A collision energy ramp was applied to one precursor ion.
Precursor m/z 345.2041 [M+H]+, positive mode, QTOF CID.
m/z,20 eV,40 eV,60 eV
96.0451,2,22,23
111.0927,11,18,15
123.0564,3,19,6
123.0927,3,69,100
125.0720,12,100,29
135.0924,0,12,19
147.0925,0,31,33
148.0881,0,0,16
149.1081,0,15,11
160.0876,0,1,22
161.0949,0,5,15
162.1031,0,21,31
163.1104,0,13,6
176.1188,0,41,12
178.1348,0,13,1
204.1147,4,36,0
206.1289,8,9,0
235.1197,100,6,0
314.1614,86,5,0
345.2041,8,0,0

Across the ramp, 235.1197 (C11H15N4O2+) is the base peak at the low end and 123.0927 (C7H11N2+) at the high end.
Give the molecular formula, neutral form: C17H24N6O2
Identify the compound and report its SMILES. Cc1nn(C)c(C)c1C1C(NCc2nc(C3CC3)no2)CC(=O)N1C
